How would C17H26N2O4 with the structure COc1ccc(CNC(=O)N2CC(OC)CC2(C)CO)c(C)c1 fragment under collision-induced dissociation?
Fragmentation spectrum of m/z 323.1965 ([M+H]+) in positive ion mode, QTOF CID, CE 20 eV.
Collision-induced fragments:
135.0812   36 <C9H11O+>; 146.1183   27 <C7H16NO2+>; 172.0979   100 <C8H14NO3+>; 201.1244   4 <C9H17N2O3+>; 323.1979   4 <C17H27N2O4+>
CCS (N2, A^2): 182.1
